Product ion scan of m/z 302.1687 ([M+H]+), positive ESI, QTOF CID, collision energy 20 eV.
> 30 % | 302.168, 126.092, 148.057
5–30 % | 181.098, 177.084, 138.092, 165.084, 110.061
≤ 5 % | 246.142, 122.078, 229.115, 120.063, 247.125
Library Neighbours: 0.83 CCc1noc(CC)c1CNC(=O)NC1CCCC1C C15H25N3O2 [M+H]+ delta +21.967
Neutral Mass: 301.1602
Formula: C14H21F2N3O2
Precursor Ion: C14H22F2N3O2+
Fragments: 181.098 C9H13N2O2+, 177.084 C7H11F2N2O+, 165.084 C6H11F2N2O+, 148.057 C6H8F2NO+, 126.092 C7H12NO+
Smiles: CCc1noc(CC)c1CNC(=O)N1CCCC1C(F)F
Name: (2S)-N-[(3,5-diethyl-1,2-oxazol-4-yl)methyl]-2-(difluoromethyl)pyrrolidine-1-carboxamide
